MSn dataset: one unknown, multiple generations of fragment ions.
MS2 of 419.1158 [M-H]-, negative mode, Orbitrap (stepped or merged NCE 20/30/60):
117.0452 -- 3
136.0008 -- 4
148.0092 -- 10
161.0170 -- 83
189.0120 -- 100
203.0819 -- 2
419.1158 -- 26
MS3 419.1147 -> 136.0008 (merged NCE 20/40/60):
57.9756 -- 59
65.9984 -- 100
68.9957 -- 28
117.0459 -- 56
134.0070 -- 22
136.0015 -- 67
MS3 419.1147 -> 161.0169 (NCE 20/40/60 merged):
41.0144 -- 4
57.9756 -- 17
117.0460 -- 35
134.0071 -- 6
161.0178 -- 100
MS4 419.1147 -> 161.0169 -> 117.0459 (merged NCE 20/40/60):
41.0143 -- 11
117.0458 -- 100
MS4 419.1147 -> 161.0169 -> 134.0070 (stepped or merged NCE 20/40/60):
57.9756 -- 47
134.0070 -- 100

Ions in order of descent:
C20H18F3N4OS- -(C12H13F3N2O)-> C8H5N2S- -(CS)-> C7H5N2-
C20H18F3N4OS- -(C12H13F3N2O)-> C8H5N2S- -(CHN)-> C7H4NS-
formula	C20H19F3N4OS
smiles	O=C(CSc1nc2ccccc2[nH]1)N1CCN(c2cccc(C(F)(F)F)c2)CC1
